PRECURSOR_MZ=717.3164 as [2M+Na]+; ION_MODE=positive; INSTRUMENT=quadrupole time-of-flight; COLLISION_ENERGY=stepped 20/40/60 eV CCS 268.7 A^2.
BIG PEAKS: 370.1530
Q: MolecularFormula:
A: C21H21N3O2
Q: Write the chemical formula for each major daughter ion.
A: 370.1530 C21H21N3NaO2+
